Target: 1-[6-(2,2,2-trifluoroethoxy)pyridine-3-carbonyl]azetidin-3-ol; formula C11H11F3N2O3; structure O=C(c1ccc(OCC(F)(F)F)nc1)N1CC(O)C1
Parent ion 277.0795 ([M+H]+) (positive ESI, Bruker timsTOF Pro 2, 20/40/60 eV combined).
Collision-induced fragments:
ABUNDANT: 204.0275 277.0804 | LESS ABUNDANT: 93.0216 101.0208 136.0382 176.0325
